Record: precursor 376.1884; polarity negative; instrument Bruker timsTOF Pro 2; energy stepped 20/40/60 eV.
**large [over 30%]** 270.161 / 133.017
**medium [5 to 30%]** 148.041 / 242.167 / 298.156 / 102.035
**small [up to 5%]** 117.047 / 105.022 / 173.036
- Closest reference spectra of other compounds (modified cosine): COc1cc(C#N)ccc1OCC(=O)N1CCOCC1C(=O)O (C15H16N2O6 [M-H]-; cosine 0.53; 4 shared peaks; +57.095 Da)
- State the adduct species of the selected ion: [M+HCOO]-
- Possible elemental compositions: C15H26FN3O4 (-1.6 ppm), C18H25N3O3 (+1.8 ppm), C14H21N9O (+9.9 ppm); 24 CHNOPSFCl formulas within 10 ppm
- Deduce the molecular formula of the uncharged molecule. C18H25N3O3
- What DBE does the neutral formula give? 8
- Functional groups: amide, methoxy, tertiary amine, nitrile, benzene ring, piperidine
- Any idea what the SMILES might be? COc1cc(C#N)ccc1OCC(=O)NCCC1CCN(C)CC1
- Name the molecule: 2-(4-cyano-2-methoxyphenoxy)-N-[2-(1-methylpiperidin-4-yl)ethyl]acetamide
